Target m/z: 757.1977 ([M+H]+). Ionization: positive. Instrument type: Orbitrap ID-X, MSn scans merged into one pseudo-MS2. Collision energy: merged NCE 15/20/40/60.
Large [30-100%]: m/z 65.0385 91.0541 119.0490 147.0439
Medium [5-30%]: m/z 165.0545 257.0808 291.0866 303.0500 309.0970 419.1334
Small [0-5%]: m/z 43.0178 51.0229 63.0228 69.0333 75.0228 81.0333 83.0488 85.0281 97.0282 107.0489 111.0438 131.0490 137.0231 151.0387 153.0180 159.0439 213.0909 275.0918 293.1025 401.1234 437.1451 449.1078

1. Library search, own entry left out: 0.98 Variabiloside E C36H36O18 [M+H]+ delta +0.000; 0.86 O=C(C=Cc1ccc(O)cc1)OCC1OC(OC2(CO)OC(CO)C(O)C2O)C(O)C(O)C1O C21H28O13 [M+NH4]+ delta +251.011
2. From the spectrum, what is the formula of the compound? C36H36O18
3. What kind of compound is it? Phenylpropanoids and polyketides / Flavonoids
4. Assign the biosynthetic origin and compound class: Shikimates and Phenylpropanoids > Flavonoids > Flavonols
5. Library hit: Quercetin 3-O-[2''-O-(6'''-O-p-coumaroyl)-b-D-glucopyranosyl]-a-L-rhamnopyranoside
6. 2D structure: CC1OC(Oc2c(-c3ccc(O)c(O)c3)oc3cc(O)cc(O)c3c2=O)C(OC2OC(COC(=O)C=Cc3ccc(O)cc3)C(O)C(O)C2O)C(O)C1O
7. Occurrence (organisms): Ginkgo biloba
